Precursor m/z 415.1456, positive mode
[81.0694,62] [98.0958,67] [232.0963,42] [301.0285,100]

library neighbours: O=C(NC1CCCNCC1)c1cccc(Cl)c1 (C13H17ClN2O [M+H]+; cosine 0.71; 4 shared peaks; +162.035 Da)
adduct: [M+H]+
formula: C17H20F6N2O3
class: Benzoic acids and derivatives
name: flecainide
smiles: FC(F)(F)COc1ccc(OCC(F)(F)F)cc1C(=O)NCC1CCCCN1
instrument: Orbitrap ID-X
collision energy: NCE 60
